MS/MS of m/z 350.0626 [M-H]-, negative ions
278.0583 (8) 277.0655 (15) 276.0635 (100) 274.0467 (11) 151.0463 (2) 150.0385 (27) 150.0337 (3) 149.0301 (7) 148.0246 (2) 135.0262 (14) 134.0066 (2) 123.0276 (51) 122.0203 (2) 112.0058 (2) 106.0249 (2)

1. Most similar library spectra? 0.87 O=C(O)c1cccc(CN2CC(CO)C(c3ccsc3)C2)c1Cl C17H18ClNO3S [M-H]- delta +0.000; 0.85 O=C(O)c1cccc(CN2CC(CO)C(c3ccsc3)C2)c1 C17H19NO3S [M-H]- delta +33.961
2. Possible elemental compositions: C17H18ClNO3S (+0.8 ppm), C11H19ClN5O2PS (+3.7 ppm), C18H10F5NO (+4.6 ppm), C9H15Cl2N9O2 (-7.7 ppm), C14H17F3NO2PS (+8.3 ppm); 110 CHNOPSFCl formulas within 10 ppm
3. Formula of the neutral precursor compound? C17H18ClNO3S
4. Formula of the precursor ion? C17H17ClNO3S-
5. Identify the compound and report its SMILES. O=C(O)c1ccc(Cl)c(CN2CC(CO)C(c3ccsc3)C2)c1
6. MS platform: Bruker timsTOF Pro 2
7. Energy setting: 40 eV
8. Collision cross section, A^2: 182.0
